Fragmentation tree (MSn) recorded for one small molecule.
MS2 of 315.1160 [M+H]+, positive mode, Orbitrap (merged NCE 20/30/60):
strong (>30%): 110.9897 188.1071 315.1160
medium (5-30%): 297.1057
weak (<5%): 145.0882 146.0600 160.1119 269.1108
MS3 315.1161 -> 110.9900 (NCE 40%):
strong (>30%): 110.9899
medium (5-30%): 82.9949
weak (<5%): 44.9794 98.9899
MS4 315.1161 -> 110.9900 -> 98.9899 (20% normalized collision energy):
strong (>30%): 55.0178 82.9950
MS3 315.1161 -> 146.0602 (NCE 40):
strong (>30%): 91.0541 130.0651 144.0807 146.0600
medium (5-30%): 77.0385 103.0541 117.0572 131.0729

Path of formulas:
C17H19N2O2S+ -(C12H16N2O)-> C5H3OS+ -(C)-> C4H3OS+
C17H19N2O2S+ -(C8H11NOS)-> C9H8NO+
FORMULA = C17H18N2O2S
SMILES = Cc1cc(C)cc(N2CCC(NC(=O)c3cccs3)C2=O)c1
